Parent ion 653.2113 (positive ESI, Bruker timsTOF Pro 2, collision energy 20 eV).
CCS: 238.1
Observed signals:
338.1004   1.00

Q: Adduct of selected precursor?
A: [2M+Na]+
Q: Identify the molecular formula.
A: C17H17NO5
Q: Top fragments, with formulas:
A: 338.1004 C17H17NNaO5+
